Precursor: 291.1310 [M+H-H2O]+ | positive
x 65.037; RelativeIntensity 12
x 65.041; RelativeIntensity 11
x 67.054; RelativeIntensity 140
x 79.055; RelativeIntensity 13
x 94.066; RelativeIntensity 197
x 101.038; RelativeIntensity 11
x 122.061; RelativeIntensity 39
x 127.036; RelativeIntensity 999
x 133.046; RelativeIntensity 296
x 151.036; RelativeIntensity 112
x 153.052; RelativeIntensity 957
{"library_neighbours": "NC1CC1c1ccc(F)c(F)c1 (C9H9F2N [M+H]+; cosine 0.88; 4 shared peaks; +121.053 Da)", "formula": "C16H18F2N2O2", "smiles": "N#CC1(C(=O)NCC(O)Cc2ccc(F)cc2F)CCCC1", "instrument": "Bruker timsTOF Pro 2", "collision_energy": "40 eV", "ccs": "165.4"}
